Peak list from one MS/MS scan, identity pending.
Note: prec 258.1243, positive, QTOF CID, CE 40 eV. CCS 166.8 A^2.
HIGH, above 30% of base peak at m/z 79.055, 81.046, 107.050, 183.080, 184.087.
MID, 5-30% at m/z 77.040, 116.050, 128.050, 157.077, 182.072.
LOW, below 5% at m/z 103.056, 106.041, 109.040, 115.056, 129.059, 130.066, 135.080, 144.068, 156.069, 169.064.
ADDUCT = [M+H]+
NEUTRAL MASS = 257.1164
DIAGNOSTIC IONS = 77.040 = phenyl
FORMULA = C14H15N3O2
RDBE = 9
GROUPS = amide; benzene ring
SMILES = CCOC(C(=O)Nc1cnccn1)c1ccccc1
